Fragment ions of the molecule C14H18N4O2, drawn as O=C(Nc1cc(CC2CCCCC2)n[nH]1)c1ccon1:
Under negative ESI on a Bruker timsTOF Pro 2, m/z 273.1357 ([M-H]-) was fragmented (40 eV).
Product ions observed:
m/e:
68.0147,121.0270,172.1122,204.1120,204.1366
intensity:
100,15,6,17,7
